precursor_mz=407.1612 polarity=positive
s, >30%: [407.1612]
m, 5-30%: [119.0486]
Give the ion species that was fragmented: [M+H]+. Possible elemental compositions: C24H18N6O (-0.7 ppm), C11H22F4N8O2S (+4.1 ppm), C15H24ClF5N4O (-4.8 ppm); 79 CHNOPSFCl formulas within 5 ppm. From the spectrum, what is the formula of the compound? C24H18N6O. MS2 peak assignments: 119.0486 C8H7O+. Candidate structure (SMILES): Cc1ccccc1C(=O)Nc1ccc(-c2ccc3nnc(-c4ccccn4)n3n2)cc1. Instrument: Orbitrap ID-X. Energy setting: 20% (normalized).
